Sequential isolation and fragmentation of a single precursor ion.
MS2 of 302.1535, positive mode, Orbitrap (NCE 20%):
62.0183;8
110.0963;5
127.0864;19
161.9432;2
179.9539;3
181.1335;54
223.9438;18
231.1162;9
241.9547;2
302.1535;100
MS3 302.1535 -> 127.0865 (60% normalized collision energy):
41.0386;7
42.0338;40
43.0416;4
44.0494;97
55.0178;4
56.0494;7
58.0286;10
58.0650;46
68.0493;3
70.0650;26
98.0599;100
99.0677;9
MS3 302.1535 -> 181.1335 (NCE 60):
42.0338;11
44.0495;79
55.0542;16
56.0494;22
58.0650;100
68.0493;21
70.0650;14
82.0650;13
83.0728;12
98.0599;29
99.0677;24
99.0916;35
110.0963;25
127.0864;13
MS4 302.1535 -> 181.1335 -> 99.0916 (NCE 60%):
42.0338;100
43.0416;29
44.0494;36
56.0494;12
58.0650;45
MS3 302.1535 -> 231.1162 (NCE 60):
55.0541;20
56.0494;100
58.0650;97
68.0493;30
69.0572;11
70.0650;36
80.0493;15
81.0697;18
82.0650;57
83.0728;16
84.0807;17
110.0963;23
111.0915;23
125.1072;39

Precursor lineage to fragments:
C13H24N3O3S+ -(C7H13NO2S)-> C6H11N2O+
C13H24N3O3S+ -(C3H7NO2S)-> C10H17N2O+ -(C5H6O)-> C5H11N2+
C13H24N3O3S+ -(C3H5NO)-> C10H19N2O2S+
In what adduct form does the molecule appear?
[M+H]+
Determine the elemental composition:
C13H23N3O3S
Q: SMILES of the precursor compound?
CN1CCC(N2CCC(NS(=O)(=O)C3CC3)CC2)C1=O
